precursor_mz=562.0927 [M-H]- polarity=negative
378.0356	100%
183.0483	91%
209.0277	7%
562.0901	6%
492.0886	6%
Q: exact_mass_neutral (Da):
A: 563.1001
Q: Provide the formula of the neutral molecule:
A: C25H20F7NO4S
Q: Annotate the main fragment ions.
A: 492.0886 C22H17F7NO2S-; 209.0277 C10H9O3S-; 183.0483 C9H11O2S-
Q: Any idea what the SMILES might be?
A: CCS(=O)(=O)c1ccc(CC(=O)Nc2ccc(-c3ccc(C(O)(C(F)(F)F)C(F)(F)F)cc3F)cc2)cc1
Q: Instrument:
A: Orbitrap ID-X
Q: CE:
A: NCE 20%
